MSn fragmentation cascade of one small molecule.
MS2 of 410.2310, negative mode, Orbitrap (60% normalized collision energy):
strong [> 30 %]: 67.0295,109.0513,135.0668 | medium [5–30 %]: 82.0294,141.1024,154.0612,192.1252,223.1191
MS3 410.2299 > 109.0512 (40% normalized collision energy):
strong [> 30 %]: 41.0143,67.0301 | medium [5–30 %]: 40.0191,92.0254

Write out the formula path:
C21H28N7O2- -(C17H23N3O2)-> C4H5N4-
adduct	[M-H]-
formula	C21H29N7O2
smiles	c1ccccc1CNC(=O)c1cnc(N2CCN(CC(=O)NC(C)C)CC2)nc1N
name	4-AMINO-N-BENZYL-2-(4-{[(PROPAN-2-YL)CARBAMOYL]METHYL}PIPERAZIN-1-YL)PYRIMIDINE-5-CARBOXAMIDE
